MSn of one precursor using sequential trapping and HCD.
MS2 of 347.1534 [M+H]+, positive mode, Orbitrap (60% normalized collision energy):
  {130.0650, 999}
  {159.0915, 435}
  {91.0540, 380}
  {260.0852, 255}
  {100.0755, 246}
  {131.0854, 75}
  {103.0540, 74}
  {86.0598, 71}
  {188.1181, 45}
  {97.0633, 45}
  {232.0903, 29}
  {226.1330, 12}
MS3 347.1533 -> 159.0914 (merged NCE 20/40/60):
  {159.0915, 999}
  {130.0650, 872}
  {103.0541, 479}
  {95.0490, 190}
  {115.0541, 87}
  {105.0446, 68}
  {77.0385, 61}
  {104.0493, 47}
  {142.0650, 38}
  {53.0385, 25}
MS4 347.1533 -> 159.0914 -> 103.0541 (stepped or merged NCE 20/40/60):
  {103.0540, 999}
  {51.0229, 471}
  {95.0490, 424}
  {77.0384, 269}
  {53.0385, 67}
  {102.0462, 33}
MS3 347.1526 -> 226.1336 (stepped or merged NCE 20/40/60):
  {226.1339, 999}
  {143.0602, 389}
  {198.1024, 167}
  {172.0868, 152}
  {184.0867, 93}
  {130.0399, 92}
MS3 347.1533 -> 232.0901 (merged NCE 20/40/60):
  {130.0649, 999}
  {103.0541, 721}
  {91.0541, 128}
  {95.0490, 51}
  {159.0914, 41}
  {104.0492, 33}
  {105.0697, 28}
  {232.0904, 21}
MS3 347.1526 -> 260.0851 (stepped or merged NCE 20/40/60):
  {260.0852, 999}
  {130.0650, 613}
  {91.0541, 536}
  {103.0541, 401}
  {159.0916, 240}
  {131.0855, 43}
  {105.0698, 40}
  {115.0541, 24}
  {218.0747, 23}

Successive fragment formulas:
C17H23N4O2S+ -(C5H9NO2)-> C12H14N3S+
C17H23N4O2S+ -(C4H9NO)-> C13H14N3OS+
1. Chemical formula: C17H22N4O2S
2. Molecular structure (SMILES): Cn1c(CCc2ccccc2)nnc1SCC(=O)N1CCOCC1
